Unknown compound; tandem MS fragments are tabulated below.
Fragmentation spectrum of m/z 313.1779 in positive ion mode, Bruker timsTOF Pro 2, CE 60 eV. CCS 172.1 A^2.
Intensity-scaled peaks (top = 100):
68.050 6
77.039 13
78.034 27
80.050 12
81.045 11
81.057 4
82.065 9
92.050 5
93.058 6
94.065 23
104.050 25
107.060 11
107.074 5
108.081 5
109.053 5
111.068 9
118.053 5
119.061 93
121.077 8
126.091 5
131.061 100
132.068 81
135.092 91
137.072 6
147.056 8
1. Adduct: [M+H]+
2. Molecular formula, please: C16H20N6O
3. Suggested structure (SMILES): COC1CN(Cc2cccc3nccn23)CC1c1cn(C)nn1
